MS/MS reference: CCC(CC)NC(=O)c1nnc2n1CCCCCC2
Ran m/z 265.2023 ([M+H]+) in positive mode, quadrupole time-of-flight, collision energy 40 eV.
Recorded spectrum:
strong (>30%): 178.098 [C9H12N3O+]
medium (5-30%): 96.056 [C4H6N3+] 108.056 [C5H6N3+] 110.072 [C5H8N3+] 122.072 [C6H8N3+] 150.103 [C8H12N3+] 152.119 [C8H14N3+]
weak (<5%): 81.046 81.071 [C6H9+] 83.049 [C5H7O+] 95.061 136.051 [C6H6N3O+] 136.088 [C7H10N3+] 195.125 [C9H15N4O+] 196.109
